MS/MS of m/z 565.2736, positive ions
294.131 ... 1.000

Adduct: [2M+Na]+. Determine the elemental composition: C13H21NO5. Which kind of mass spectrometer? Bruker timsTOF Pro 2. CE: 60 eV. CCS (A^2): 217.5.
